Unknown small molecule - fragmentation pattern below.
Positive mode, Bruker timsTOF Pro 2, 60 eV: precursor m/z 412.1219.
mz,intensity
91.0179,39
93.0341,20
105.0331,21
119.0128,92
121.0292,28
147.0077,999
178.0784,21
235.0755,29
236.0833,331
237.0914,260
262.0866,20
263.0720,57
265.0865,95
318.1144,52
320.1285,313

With [M+H]+ as the ion type, we get M = 412.1219 - 1.0073 = 411.1146.
Taking C22H21NO5S from the 187 candidates at 10 ppm (+1.4 ppm error, RDBE 13).
Fragments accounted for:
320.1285 C20H18NO3+, loss of C2H4O2S
265.0865 C17H13O3+, loss of C5H9NO2S
237.0914 C16H13O2+, loss of C6H9NO3S
236.0833 C16H12O2+, loss of C6H10NO3S
Likely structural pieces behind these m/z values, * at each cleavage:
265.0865 *C(=O)c1cccc2c(=O)c(C)c(-c3ccccc3)oc12
237.0914 *c1cccc2c(=O)c(C)c(-c3ccccc3)oc12
236.0833 *c1cccc2c(=O)c(C)c(-c3ccccc3)oc12
Verdict: Cc1c(-c2ccccc2)oc2c(C(=O)NCC3CCS(=O)(=O)C3)cccc2c1=O (formula C22H21NO5S).
